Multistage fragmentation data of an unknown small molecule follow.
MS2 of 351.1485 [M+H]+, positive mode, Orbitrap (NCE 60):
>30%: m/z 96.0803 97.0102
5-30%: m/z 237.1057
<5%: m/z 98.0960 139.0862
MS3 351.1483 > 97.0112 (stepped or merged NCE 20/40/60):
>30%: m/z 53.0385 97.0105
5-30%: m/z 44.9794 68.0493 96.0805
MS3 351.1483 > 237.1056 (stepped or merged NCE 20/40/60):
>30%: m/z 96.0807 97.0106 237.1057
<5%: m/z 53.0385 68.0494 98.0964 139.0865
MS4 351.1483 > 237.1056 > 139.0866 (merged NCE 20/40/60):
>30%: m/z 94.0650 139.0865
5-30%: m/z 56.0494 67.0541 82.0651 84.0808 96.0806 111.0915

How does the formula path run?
C16H23N4O3S+ -(C11H18N4O3)-> C5H5S+
C16H23N4O3S+ -(C4H6N2O2)-> C12H17N2OS+ -(C5H6S)-> C7H11N2O+
Question: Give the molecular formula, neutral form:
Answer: C16H22N4O3S
Question: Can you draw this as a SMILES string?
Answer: N(Cc1cccs1)C(=O)CN1CCCCC1c1nc(COC)no1
